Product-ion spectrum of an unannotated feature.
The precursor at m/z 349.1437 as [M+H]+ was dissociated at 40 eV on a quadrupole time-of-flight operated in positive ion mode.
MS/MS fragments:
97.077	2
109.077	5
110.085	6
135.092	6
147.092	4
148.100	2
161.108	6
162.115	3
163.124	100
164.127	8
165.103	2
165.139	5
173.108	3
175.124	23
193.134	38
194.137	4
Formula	C17H21ClN4O2
Smiles	C1COCCC1C(NC(=O)c1ccc(Cl)cn1)c1nccn1CC
